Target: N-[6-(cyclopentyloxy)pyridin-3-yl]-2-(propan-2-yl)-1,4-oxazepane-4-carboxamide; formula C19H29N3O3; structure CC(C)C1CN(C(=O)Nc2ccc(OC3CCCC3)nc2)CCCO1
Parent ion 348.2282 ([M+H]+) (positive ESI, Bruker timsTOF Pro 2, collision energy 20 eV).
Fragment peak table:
strong (>30%): 280.1666 [C14H22N3O3+]
medium (5-30%): 144.1388 [C8H18NO+] 137.0351 [C6H5N2O2+] 348.2291 [C19H30N3O3+]
